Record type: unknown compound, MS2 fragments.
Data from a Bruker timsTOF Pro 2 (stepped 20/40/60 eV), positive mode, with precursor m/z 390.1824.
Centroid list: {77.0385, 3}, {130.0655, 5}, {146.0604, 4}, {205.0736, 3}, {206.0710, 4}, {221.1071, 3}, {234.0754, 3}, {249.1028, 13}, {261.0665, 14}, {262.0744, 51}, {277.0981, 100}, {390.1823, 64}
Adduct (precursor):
[M+H]+
State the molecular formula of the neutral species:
C23H23N3O3
Can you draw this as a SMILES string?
COc1ccccc1-c1nn(-c2ccccc2)cc1C(=O)N1CC(O)(C2CC2)C1
